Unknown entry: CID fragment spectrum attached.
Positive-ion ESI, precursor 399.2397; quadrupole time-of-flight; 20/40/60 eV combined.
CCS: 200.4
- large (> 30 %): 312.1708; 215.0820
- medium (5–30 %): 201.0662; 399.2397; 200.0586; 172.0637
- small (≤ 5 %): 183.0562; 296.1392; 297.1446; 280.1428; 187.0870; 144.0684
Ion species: [M+H]+. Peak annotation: 312.1708 C18H22N3O2+, 215.0820 C12H11N2O2+, 201.0662 C11H9N2O2+, 200.0586 C11H8N2O2+, 172.0637 C10H8N2O+. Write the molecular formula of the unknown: C22H30N4O3. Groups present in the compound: amide; methoxy; tertiary amine; benzene ring; piperidine; morpholine; pyrazole. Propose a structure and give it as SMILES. c1cccc(OC)c1-n1ncc(C(=O)N2CCCCC2CN2CCOCC2)c1C.
